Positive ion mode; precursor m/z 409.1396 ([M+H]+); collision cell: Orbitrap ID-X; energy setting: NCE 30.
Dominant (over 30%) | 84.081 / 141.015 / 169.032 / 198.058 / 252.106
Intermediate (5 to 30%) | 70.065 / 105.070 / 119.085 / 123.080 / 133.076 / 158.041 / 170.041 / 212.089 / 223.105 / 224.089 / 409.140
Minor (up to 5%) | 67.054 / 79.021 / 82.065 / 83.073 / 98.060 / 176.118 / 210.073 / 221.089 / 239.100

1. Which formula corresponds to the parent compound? C20H22F2N2O3S
2. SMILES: S(=O)(=O)(c1cc(C)ccc1C)N1CCCC1CNC(=O)c1c(F)cccc1F
